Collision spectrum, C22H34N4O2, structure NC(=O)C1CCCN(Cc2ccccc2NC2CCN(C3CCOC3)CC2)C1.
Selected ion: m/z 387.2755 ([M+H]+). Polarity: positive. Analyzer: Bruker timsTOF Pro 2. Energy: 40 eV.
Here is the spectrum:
ms2 <- data.frame(mzs = c(72.081, 93.058, 96.081, 98.097, 100.076, 108.082, 124.076, 126.092, 146.097, 152.108, 160.113, 259.181),
  intensities = c(38, 38, 41, 79, 178, 130, 25, 1000, 39, 189, 304, 87))
